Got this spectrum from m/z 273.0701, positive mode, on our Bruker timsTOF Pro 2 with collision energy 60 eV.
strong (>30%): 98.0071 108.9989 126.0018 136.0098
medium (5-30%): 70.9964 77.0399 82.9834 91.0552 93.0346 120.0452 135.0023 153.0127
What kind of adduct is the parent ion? [M+H]+. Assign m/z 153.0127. C6H5N2OS+. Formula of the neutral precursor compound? C14H12N2O2S. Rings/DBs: 10. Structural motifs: benzene ring, thiophene, pyrimidine. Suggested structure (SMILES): O(CC)c1ccc(Oc2ncnc3ccsc23)cc1. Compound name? 4-(4-ethoxyphenoxy)thieno[3,2-d]pyrimidine.
